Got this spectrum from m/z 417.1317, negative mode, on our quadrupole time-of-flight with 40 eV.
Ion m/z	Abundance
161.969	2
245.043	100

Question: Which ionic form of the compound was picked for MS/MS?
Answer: [M-H]-
Question: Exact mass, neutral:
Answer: 418.1385
Question: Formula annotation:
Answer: C21H26N2O3S2
Question: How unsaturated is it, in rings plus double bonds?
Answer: 10
Question: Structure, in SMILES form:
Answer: O=C(Cc1ccc2c(c1)CCCC2)N1CCC(NS(=O)(=O)c2cccs2)CC1
Question: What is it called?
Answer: N-{1-[2-(5,6,7,8-tetrahydronaphthalen-2-yl)acetyl]piperidin-4-yl}thiophene-2-sulfonamide
